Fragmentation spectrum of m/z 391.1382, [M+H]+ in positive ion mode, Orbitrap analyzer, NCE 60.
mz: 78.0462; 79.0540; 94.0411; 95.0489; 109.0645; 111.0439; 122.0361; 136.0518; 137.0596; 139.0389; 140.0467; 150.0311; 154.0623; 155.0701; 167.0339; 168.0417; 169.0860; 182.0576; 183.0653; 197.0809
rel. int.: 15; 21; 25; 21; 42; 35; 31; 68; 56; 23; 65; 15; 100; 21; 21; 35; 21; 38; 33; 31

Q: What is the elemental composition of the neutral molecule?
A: C20H22O8
Q: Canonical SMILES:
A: COc1cc2c(c(OC)c1OC)OCC1c3cc(O)c(OC)c(OC)c3OC21
